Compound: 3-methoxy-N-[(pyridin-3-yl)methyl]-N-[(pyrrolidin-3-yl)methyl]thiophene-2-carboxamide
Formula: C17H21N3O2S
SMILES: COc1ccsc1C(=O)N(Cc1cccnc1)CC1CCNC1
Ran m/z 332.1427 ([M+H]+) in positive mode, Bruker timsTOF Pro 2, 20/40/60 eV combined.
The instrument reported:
peak_mz	92.0499	97.9825	125.9774	141.0010	142.9968	218.1292	332.1432
relative abundance	27	36	205	1000	47	59	281
